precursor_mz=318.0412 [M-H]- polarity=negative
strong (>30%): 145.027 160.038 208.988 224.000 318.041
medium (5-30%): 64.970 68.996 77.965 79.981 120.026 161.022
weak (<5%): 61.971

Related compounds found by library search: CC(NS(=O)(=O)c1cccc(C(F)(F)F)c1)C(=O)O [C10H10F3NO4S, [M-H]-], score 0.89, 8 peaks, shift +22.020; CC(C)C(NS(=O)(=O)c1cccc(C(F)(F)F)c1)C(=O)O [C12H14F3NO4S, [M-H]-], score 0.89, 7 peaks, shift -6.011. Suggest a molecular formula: C13H12F3NO3S. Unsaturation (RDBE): 7. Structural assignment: O=S(=O)(NCCc1ccoc1)c1cccc(C(F)(F)F)c1. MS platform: Orbitrap ID-X, MSn scans merged into one pseudo-MS2. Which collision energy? NCE 20/40/45/60 merged.
